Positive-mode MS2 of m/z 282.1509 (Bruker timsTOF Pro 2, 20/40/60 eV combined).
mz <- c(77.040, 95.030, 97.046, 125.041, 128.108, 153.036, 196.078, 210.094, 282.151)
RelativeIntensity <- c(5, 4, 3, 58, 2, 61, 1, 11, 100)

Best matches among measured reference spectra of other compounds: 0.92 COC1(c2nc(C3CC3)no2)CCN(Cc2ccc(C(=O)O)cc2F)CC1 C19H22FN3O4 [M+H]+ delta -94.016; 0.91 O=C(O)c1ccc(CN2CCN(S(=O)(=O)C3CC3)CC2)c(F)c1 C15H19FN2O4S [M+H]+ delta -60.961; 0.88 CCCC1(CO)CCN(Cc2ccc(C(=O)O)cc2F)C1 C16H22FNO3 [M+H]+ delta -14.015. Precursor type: [M+H]+. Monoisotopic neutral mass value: 281.1427. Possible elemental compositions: C12H21F2NO4 (-0.9 ppm), C15H20FNO3 (+3.2 ppm), C15H23NO2S (-4.7 ppm), C12H24FNO3S (-8.8 ppm); 17 CHNOPSFCl formulas within 10 ppm. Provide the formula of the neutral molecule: C15H20FNO3. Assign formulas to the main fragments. 210.094 C11H13FNO2+, 153.036 C8H6FO2+, 125.041 C7H6FO+, 95.030 C6H4F+. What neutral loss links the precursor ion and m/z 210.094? C4H8O. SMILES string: OC(=O)c1ccc(CN(CC)CC2CCOC2)c(F)c1.
